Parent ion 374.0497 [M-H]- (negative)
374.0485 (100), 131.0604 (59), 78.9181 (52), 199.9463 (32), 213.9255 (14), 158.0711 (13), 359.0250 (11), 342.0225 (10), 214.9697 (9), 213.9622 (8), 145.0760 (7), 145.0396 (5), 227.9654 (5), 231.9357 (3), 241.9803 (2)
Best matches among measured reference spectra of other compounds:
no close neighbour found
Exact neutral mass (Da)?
375.0582
Anyone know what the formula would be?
C17H18BrN3O2
Any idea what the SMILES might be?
COc1cc(Br)cc(CNCc2nc3ccccc3[nH]2)c1OC
Instrument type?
Orbitrap ID-X
Collision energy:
NCE 20%
